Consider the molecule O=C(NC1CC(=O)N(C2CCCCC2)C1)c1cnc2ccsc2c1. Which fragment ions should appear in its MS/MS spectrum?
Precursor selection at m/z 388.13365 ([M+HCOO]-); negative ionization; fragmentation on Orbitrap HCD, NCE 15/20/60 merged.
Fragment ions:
strong (>30%): 134.00639 [C7H4NS-] 342.12854 [C18H20N3O2S-]
medium (5-30%): 41.99808 [CNO-] 44.99771
weak (<5%): 159.00180 [C8H3N2S-] 177.99641
